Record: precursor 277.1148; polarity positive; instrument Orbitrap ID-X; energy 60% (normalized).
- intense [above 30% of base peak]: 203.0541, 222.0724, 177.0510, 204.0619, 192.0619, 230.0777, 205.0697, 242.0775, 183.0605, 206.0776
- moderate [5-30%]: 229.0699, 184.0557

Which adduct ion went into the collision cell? [M+H]+. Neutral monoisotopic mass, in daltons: 276.1074. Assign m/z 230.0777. C14H10F2N+. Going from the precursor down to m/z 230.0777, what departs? CH5NO. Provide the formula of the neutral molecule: C15H14F2N2O. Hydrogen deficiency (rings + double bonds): 9. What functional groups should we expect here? primary amine; benzene ring; pyridine; aryl fluoride. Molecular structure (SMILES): C1(N)CCOC1c1cncc(-c2cc(F)cc(F)c2)c1.
